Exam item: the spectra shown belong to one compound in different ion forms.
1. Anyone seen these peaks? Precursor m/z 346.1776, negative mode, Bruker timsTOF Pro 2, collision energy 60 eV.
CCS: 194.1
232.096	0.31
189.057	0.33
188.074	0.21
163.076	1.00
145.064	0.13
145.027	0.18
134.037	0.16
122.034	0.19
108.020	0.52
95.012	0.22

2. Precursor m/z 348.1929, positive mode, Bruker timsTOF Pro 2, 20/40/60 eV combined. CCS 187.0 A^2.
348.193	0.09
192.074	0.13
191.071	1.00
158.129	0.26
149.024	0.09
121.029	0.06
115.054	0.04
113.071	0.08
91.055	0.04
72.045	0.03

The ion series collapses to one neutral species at 347.1849 from 346.1776 as [M-H]-; 347.1856 from 348.1929 as [M+H]+.
formula	C18H25N3O4
fragments	from the [M-H]- precursor, 232.096 C13H14NO3-, 189.057 C11H9O3-, 163.076 C10H11O2-
smiles	CN(C)C(=O)N1CCN(C(=O)c2ccc3c(c2O)OC(C)(C)C3)CC1
name	4-(7-hydroxy-2,2-dimethyl-2,3-dihydro-1-benzofuran-6-carbonyl)-N,N-dimethylpiperazine-1-carboxamide
